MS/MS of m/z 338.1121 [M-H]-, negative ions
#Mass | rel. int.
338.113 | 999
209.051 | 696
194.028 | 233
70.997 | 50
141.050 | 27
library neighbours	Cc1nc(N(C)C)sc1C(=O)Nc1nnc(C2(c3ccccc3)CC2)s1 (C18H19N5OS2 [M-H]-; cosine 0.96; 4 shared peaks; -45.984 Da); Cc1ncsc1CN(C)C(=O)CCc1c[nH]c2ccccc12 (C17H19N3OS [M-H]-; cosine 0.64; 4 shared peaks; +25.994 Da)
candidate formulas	C11H22N3O7P (-0.5 ppm), C14H21N5OS2 (+1.8 ppm), C10H21N5O6S (-5.5 ppm), C12H21NO10 (+8.3 ppm), C11H22F4NO4P (-8.5 ppm); 62 CHNOPSFCl formulas within 10 ppm
formula	C14H21N5OS2
smiles	CCC(CC)c1nnc(NC(=O)c2sc(N(C)C)nc2C)s1
instrument	Bruker timsTOF Pro 2
collision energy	20/40/60 eV combined
ccs	190.8
